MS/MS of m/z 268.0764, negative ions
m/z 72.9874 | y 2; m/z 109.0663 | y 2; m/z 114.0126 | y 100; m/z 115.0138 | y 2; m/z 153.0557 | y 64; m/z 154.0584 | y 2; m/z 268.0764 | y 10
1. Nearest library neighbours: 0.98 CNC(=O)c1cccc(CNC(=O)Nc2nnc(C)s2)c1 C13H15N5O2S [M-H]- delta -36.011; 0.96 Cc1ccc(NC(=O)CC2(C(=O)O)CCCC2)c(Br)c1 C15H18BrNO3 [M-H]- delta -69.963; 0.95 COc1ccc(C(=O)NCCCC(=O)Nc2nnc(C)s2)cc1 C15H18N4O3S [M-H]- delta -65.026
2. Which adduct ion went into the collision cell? [M-H]-
3. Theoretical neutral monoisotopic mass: 269.0834
4. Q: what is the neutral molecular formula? C11H15N3O3S
5. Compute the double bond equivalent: 6
6. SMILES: Cc1nnc(NC(=O)C2CCCCC2C(=O)O)s1
7. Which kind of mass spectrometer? Bruker timsTOF Pro 2
8. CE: 20 eV
9. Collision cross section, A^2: 160.3
